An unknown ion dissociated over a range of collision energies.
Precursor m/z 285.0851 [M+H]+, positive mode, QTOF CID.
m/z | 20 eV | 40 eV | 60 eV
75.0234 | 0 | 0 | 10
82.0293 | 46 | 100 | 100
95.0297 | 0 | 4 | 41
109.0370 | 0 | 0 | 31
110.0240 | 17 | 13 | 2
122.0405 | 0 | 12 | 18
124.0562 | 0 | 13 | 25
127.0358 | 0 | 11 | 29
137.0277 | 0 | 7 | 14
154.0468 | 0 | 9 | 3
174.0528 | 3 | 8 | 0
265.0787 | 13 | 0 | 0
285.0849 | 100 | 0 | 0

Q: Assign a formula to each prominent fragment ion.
265.0787 C13H11F2N2O2+, 137.0277 C7H4FNO+, 124.0562 C7H7FN+, 122.0405 C7H5FN+, 110.0240 C5H4NO2+, 95.0297 C6H4F+, 75.0234 C6H3+
What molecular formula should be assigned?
C13H11F3N2O2
Tentative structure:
Cc1cc(C(=O)N(CC(F)F)c2ccc(F)cc2)on1
